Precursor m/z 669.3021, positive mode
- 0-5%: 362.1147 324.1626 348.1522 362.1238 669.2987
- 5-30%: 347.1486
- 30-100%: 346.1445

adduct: [2M+Na]+
formula: C15H19F2N5O
precursor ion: C30H38F4N10NaO2+
fragments: 346.1445 C15H19F2N5NaO+
instrument: Bruker timsTOF Pro 2
collision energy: 20 eV
ccs: 258.5
